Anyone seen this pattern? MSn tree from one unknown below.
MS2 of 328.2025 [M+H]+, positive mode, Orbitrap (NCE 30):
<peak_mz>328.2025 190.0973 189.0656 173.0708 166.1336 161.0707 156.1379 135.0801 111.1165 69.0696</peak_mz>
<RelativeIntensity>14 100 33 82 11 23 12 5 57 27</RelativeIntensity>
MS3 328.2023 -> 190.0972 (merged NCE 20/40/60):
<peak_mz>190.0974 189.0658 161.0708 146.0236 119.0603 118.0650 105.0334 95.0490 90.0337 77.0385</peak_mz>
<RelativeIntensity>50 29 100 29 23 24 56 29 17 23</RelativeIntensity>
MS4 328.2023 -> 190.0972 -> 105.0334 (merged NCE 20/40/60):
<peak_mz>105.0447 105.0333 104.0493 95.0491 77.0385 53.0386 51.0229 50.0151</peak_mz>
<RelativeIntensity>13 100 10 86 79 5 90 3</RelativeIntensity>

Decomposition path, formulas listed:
C19H26N3O2+ -(C9H14O)-> C10H12N3O+
1. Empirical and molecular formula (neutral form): C19H25N3O2
2. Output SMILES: CC1(C)CCC(C(=O)NCCc2nnc(-c3ccccc3)o2)CC1
